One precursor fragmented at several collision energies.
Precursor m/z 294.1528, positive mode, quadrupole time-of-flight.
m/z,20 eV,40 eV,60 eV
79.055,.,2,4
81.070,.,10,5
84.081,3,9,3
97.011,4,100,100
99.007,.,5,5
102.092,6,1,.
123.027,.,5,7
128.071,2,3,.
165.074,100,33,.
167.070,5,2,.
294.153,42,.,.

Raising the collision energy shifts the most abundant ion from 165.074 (C10H13S+) to 97.011 (C5H5S+).
Q: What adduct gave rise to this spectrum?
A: [M+H]+
Q: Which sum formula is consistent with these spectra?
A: C16H23NO2S
Q: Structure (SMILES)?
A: O=C(N1CCC(O)CC1)C1(c2cccs2)CCCCC1
